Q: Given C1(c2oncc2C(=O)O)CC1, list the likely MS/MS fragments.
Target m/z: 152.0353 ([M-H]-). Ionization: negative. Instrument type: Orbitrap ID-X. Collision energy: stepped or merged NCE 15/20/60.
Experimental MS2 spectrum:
S, 30-100%: m/z 108.0449 [C6H6NO-]
M, 5-30%: m/z 40.0188 [C2H2N-] / 41.0028 / 65.9980 [C3NO-] / 67.0184 / 152.0346 [C7H6NO3-]
W, 0-5%: m/z 50.0031 [C3N-] / 65.0391
